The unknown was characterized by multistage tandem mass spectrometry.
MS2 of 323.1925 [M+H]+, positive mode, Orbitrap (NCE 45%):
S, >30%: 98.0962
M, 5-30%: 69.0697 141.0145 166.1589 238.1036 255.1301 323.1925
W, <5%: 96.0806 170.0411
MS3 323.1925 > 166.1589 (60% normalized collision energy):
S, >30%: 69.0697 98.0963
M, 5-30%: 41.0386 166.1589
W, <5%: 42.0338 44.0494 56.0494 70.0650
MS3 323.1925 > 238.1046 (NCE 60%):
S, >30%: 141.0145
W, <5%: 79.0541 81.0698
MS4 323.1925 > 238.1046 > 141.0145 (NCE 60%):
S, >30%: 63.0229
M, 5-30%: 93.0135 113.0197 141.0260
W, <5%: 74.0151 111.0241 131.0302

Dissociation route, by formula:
C18H25F2N2O+ -(C7H5F2NO)-> C11H20N+
C18H25F2N2O+ -(C5H11N)-> C13H14F2NO+ -(C6H11N)-> C7H3F2O+
- Give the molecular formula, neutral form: C18H24F2N2O
- Enter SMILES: O=C(NCC1CCN(C2CCCC2)CC1)c1c(F)cccc1F
